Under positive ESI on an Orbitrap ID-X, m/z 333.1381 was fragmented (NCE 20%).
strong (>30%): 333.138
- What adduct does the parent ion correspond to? [M+H]+
- Write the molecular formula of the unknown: C16H20N4O2S
